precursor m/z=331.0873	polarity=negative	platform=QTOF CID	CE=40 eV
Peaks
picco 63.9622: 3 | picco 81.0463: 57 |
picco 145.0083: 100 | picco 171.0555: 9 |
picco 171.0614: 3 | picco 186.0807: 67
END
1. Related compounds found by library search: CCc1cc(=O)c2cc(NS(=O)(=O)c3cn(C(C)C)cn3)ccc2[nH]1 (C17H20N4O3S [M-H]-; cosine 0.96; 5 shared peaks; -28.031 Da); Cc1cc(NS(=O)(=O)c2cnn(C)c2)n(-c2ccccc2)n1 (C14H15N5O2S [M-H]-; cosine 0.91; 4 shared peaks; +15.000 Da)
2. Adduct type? [M-H]-
3. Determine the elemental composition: C15H16N4O3S
4. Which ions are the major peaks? 186.0807 C11H10N2O-; 145.0083 C4H5N2O2S-; 81.0463 C4H5N2-; 63.9622 O2S-
5. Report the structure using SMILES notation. CCc1cc(=O)c2cc(NS(=O)(=O)c3cn(C)cn3)ccc2[nH]1
6. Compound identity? N-(2-ethyl-4-oxo-1,4-dihydroquinolin-6-yl)-1-methyl-1H-imidazole-4-sulfonamide
